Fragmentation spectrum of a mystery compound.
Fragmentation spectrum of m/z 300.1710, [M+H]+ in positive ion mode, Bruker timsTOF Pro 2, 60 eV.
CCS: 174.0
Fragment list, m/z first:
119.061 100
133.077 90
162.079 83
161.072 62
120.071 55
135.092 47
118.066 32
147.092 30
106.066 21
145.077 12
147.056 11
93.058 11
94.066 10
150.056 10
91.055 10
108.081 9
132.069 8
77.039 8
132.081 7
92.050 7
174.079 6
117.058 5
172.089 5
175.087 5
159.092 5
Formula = C17H21N3O2
Smiles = CN(C)c1ccccc1N(C)C(=O)c1coc(CC2CC2)n1
